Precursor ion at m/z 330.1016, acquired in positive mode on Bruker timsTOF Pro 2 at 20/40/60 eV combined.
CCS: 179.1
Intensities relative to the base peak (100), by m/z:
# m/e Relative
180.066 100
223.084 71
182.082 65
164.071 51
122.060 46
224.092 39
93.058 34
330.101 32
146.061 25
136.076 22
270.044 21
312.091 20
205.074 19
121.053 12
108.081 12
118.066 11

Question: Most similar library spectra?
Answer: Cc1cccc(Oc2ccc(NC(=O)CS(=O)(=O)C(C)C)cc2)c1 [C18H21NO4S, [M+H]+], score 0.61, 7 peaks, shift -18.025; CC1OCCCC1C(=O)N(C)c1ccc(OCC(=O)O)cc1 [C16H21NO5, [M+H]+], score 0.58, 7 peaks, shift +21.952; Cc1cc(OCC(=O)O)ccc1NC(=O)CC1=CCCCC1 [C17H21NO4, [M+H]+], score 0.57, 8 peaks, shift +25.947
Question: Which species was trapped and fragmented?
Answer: [M+H]+
Question: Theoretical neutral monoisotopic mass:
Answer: 329.0933
Question: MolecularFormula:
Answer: C14H19NO6S
Question: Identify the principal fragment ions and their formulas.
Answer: 223.084 C11H13NO4+, 182.082 C9H12NO3+, 180.066 C9H10NO3+
Question: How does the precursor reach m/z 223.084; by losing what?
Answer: C3H7O2S
Question: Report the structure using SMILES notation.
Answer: Cc1cc(OCC(=O)O)ccc1NC(=O)CS(=O)(=O)C(C)C
